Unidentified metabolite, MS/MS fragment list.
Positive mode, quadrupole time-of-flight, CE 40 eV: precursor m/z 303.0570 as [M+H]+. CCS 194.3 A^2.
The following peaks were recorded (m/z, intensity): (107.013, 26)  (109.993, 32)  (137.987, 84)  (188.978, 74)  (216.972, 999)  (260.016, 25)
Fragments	216.972 C8H6ClO3S+, 188.978 C7H6ClO2S+, 137.987 C7H3ClO+
Formula	C12H15ClN2O3S
Groups	amide; secondary amine; benzene ring; piperazine; aryl chloride
Smiles	CS(=O)(=O)c1ccc(Cl)c(C(=O)N2CCNCC2)c1
